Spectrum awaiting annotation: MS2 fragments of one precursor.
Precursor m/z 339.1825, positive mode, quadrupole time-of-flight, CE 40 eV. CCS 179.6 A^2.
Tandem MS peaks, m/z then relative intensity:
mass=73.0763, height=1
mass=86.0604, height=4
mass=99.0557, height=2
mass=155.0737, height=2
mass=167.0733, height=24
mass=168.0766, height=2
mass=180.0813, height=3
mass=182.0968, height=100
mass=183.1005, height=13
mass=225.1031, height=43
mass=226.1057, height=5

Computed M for [M+H]+: 339.1825 - 1.0073 = 338.1752
Considering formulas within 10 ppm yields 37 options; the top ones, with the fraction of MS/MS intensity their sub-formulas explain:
C10H24FN8O2P +2.5 ppm, 86%
C19H22N4O2 +2.8 ppm, 97%
C12H19FN10O +7.4 ppm, 90%
C24H22N2 -9.1 ppm, 65%
C19H22N4O2 accounts for the largest share of fragment intensity and is selected (+2.8 ppm, RDBE 11).
Subformula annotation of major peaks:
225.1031 C14H13N2O+, loss of C5H10N2O
182.0968 C13H12N+, loss of C6H11N3O2
167.0733 C12H9N+, loss of C7H14N3O2
86.0604 C4H8NO+, loss of C15H15N3O
Cleaved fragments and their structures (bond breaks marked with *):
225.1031 *C(=O)NC(C)c1ccc(-c2cccnc2)cc1
182.0968 *C(C)c1ccc(-c2cccnc2)cc1
167.0733 *C(*)c1ccc(-c2cccnc2)cc1
The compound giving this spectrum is 5-oxo-N-{1-[4-(pyridin-3-yl)phenyl]ethyl}-1,4-diazepane-1-carboxamide, C19H22N4O2, SMILES CC(NC(=O)N1CCNC(=O)CC1)c1ccc(-c2cccnc2)cc1.
